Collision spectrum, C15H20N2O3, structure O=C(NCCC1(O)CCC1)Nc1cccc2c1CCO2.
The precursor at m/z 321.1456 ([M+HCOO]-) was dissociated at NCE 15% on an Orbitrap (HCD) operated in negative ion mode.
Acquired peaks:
faint, below 5%: 321.1453, 134.0609 [C8H8NO-] | intense, above 30% of base peak: 275.1395 [C15H19N2O3-], 140.0711 [C7H10NO2-], 44.9977
